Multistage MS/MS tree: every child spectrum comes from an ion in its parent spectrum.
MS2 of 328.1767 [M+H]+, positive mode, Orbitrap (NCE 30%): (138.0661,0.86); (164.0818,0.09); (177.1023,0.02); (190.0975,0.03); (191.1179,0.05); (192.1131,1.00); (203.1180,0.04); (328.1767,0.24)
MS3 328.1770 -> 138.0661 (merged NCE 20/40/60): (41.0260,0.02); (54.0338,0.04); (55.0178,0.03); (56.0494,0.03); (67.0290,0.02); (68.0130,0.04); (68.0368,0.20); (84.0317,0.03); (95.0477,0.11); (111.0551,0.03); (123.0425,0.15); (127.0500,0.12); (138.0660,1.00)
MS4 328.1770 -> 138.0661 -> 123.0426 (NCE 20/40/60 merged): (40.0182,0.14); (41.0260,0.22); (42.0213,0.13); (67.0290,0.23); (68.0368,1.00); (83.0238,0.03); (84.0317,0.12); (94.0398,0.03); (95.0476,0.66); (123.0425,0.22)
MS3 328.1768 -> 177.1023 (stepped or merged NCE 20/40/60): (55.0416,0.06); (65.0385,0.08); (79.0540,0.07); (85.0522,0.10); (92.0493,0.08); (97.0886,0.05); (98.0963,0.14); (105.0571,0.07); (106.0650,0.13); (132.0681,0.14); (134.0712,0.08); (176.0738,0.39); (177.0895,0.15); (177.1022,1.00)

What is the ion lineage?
C17H22N5O2+ -(C11H14N2O)-> C6H8N3O+ -(CH3)-> C5H5N3O+
C17H22N5O2+ -(C7H9N3O)-> C10H13N2O+
{"formula": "C17H21N5O2", "name": "3-cyclopropyl-6-{[1-(5-methoxypyrimidin-2-yl)pyrrolidin-3-yl]methoxy}pyridazine", "smiles": "COc1cnc(N2CCC(COc3ccc(C4CC4)nn3)C2)nc1"}
